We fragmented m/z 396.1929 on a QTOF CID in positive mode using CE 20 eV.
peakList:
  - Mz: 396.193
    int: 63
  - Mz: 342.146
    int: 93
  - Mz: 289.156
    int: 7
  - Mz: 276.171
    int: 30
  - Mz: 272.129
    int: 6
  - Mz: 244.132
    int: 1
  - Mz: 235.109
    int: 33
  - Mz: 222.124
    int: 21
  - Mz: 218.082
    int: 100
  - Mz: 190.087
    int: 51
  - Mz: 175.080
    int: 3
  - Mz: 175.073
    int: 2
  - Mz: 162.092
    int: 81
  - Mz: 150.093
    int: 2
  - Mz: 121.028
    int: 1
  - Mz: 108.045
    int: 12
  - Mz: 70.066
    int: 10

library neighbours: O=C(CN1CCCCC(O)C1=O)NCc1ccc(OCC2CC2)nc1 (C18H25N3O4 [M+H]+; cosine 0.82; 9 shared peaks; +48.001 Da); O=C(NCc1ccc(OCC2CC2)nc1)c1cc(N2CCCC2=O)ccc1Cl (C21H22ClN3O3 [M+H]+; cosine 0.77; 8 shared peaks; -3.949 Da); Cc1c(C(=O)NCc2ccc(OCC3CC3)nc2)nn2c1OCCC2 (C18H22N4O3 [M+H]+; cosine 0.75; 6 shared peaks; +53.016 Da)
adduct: [M+H]+
neutral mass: 395.1845
candidate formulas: C10H28F3N9S2 (-1.3 ppm), C22H25N3O4 (+2.8 ppm), C12H23F2N9O4 (+3.8 ppm), C17H23F2N7O2 (-6.3 ppm), C18H27FN5O2P (-7.6 ppm); 81 CHNOPSFCl formulas within 10 ppm
formula: C22H25N3O4
fragments: 342.146 C18H20N3O4+; 276.171 C15H22N3O2+; 235.109 C12H15N2O3+; 222.124 C11H16N3O2+; 218.082 C12H12NO3+; 190.087 C11H12NO2+; 162.092 C10H12NO+; 108.045 C6H6NO+
diagnostic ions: 70.066 = pyrrolinium (proline/pyrrolidine immonium)
smiles: Oc1ccccc1C(=O)N1CCCC1C(=O)NCc1ccc(OCC2CC2)nc1
